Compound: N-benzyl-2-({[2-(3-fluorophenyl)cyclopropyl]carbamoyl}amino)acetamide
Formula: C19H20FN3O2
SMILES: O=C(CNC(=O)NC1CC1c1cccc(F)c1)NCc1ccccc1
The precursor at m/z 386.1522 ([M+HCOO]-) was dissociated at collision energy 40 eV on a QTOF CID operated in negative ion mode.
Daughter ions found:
> 30 %: m/z 163.0883, 189.0674
5–30 %: m/z 161.0707
≤ 5 %: m/z 77.0389, 106.0650
